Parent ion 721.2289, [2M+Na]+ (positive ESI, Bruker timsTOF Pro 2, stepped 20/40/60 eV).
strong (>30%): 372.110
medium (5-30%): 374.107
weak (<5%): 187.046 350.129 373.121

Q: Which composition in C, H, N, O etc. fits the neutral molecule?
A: C17H20ClN3O3
